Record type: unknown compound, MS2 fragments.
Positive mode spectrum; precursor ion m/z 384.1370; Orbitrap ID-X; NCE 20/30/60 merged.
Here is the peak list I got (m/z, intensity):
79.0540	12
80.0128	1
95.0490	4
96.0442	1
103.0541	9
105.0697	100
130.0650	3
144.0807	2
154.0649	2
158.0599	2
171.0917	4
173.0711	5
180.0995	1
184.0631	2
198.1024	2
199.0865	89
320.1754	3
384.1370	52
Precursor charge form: [M+H]+. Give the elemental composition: C20H21N3O3S. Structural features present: sulfonamide; benzene ring. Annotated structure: O=c1ccc(-c2ccccc2)nn1CCNS(=O)(=O)CCc1ccccc1.
